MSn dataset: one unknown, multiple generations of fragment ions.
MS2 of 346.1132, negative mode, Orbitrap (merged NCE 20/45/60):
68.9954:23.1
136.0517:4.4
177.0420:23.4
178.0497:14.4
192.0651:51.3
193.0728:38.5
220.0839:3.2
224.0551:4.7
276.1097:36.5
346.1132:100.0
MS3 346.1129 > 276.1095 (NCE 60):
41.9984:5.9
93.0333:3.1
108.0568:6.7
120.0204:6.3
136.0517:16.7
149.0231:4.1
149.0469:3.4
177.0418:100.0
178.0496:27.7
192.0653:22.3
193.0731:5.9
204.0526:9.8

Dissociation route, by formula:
C13H15F3N5O3- -(CHF3)-> C12H14N5O3-
1. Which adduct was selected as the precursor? [M-H]-
2. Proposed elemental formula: C13H16F3N5O3
3. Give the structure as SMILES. Cn1c(=O)c2[nH]c(CN3CCC(O)(C(F)(F)F)C3)nc2n(C)c1=O
